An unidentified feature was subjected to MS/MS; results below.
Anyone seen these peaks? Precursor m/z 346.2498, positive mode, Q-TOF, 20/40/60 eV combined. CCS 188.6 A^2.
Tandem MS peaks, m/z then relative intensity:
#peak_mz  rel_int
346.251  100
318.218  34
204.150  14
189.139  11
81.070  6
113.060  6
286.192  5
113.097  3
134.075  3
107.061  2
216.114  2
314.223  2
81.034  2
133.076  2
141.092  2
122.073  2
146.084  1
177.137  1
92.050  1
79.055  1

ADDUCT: [M+H]+
FORMULA: C20H31N3O2
RDBE: 7
GROUPS: amide, methoxy, aniline nitrogen, pyridine
SMILES: C(NC(=O)C1(CCOC)CCC1)c1ccnc(N2CCCCCC2)c1
